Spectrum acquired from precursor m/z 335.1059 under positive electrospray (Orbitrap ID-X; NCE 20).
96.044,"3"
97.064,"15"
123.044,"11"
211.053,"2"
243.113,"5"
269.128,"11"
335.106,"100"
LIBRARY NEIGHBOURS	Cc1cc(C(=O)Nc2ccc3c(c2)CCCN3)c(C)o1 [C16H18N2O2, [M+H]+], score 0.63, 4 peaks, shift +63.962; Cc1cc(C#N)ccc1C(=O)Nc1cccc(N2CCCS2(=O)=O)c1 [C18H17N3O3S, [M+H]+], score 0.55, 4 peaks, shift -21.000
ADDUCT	[M+H]+
CANDIDATE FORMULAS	C16H18N2O4S (-0.3 ppm), C16H24ClFS2 (-1.7 ppm), C12H22F3O3PS (+2.1 ppm), C15H16FN4O2P (-2.6 ppm), C10H24Cl2N4O2S (-3.2 ppm); 45 CHNOPSFCl formulas within 5 ppm
FORMULA	C16H18N2O4S
GROUPS	amide; aniline nitrogen; sulfonamide; benzene ring; furan
SMILES	Cc1cc(C(=O)Nc2ccc(N3CCCS3(=O)=O)cc2)c(C)o1
